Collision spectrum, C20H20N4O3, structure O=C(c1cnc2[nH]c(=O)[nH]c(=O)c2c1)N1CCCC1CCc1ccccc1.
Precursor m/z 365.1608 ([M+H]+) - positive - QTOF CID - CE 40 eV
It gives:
# over 30%
190.026 [C8H4N3O3+]
# 5 to 30%
91.055 [C7H7+] / 117.071 [C9H9+] / 147.020 [C7H3N2O2+]
# up to 5%
176.144 [C12H18N+]
